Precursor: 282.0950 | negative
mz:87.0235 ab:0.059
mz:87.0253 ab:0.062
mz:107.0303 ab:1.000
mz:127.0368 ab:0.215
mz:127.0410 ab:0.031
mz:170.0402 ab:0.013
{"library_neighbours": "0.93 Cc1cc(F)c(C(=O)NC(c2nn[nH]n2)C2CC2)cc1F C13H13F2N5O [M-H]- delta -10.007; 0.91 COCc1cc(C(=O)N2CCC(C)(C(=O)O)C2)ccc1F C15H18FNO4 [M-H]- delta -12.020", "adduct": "[M-H]-", "candidate_formulas": "C14H15F2NO3 (+1.0 ppm), C11H20Cl2FN3 (+1.6 ppm), C12H12F3N5 (-7.8 ppm); 26 CHNOPSFCl formulas within 10 ppm", "formula": "C14H15F2NO3", "name": "rac-(1R,2S)-2-[4-(difluoromethyl)benzamido]cyclopentane-1-carboxylic acid", "smiles": "O=C(NC1CCCC1C(=O)O)c1ccc(C(F)F)cc1", "instrument": "Bruker timsTOF Pro 2", "collision_energy": "60 eV", "ccs": "166.8"}
